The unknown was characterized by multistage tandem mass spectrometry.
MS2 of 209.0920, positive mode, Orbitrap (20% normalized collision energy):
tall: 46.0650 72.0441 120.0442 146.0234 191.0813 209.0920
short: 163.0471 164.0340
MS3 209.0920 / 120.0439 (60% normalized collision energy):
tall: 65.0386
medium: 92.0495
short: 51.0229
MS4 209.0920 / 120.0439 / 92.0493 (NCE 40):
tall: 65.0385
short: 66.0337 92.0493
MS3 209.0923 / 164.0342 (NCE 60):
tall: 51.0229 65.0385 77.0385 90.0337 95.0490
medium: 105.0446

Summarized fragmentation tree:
C10H13N2O3+, minus C3H7NO2 gives C7H6NO+, minus CO gives C6H6N+
C10H13N2O3+, minus C2H7N gives C8H6NO3+
Ionization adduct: [M+H]+. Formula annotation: C10H12N2O3. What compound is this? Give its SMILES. CN(C)C(=O)Nc1cccc(C(=O)O)c1.
